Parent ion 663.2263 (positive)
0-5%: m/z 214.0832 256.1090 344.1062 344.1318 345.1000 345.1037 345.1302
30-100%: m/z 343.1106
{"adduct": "[2M+Na]+", "formula": "C16H20N2O3S", "fragments": "214.0832 C11H13NNaO2+", "groups": "amide, alcohol, benzene ring, thiazole", "smiles": "Cc1sc(=O)n(CCC(=O)NCc2cccc(CO)c2)c1C", "instrument": "Bruker timsTOF Pro 2", "collision_energy": "60 eV", "ccs": "244.9"}
